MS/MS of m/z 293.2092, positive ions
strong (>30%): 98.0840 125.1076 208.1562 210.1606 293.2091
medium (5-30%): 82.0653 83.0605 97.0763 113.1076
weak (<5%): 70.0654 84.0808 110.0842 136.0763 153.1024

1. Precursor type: [M+H]+
2. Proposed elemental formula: C14H24N6O
3. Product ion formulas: 210.1606 C11H20N3O+; 208.1562 C10H18N5+; 125.1076 C7H13N2+; 113.1076 C6H13N2+; 98.0840 C5H10N2+; 97.0763 C5H9N2+; 83.0605 C4H7N2+; 82.0653 C5H8N+
4. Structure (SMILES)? CC(C(=O)NC1CC1)N1CCN(Cc2ncnn2C)CC1
5. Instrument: Bruker timsTOF Pro 2
6. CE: 20/40/60 eV combined
7. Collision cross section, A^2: 169.5
